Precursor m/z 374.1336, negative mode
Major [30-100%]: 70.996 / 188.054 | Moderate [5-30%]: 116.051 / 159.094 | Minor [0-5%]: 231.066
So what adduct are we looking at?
[M-H]-
Monoisotopic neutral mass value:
375.1405
Which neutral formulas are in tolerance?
C22H21N3OS (+0.9 ppm), C14H22F5N3OS (+1.3 ppm), C19H22FN3O2S (-2.1 ppm), C17H21F4N3S (+4.4 ppm); 97 CHNOPSFCl formulas within 10 ppm
Write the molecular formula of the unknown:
C22H21N3OS
Determine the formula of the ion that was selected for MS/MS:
C22H20N3OS-
Key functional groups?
amide, benzene ring, indole, thiazole
Molecular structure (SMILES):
C(c1ccccc1)c1nc(C)c(C(=O)NCCc2c[nH]c3ccccc23)s1
Which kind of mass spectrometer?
Bruker timsTOF Pro 2
CE:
40 eV
CCS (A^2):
194.1
